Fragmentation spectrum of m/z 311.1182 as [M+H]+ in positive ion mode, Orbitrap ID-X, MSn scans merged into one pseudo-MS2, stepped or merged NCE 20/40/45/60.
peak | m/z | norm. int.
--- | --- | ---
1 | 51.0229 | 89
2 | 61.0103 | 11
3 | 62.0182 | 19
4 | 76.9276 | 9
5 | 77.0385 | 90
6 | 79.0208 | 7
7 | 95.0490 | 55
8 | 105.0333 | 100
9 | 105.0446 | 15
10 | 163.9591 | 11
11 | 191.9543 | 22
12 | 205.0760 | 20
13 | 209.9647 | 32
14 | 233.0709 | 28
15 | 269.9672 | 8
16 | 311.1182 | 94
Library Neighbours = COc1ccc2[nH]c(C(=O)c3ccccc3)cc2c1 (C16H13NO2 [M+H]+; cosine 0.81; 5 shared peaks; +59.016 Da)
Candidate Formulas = C21H14N2O (+1.0 ppm), C11H12F2N8O (+2.3 ppm), C12H20ClFN2O4 (+4.4 ppm); 26 CHNOPSFCl formulas within 5 ppm
Formula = C21H14N2O
Neutral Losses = C6H6 (benzene) to 233.0709
Diagnostic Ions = 105.0333 = benzoyl; 77.0385 = phenyl
Groups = ketone, nitrile, benzene ring, pyridine
Smiles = Cc1c(C#N)c2c3ccccc3ccn2c1C(=O)c1ccccc1
